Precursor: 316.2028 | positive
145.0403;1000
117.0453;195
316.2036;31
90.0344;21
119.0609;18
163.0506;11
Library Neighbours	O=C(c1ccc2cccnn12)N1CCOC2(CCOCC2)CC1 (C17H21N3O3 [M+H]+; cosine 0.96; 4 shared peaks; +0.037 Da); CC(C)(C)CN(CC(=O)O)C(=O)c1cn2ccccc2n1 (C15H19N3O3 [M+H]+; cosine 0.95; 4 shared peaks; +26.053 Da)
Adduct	[M+H]+
Candidate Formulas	C9H27FN7O2P (+2.3 ppm), C18H25N3O2 (+2.7 ppm), C8H26FN9OS (-3.1 ppm), C17H30ClNO2 (-3.1 ppm), C15H29ClF3N (+4.6 ppm); 18 CHNOPSFCl formulas within 10 ppm
Formula	C18H25N3O2
Fragments	145.0403 C8H5N2O+, 117.0453 C7H5N2+
Smiles	O=C(NCC(CO)CC1CCCCC1)c1ccc2[nH]cnc2c1
Name	N-[2-(cyclohexylmethyl)-3-hydroxypropyl]-1H-1,3-benzodiazole-5-carboxamide
Instrument	Bruker timsTOF Pro 2
Collision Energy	40 eV
Ccs	184.4
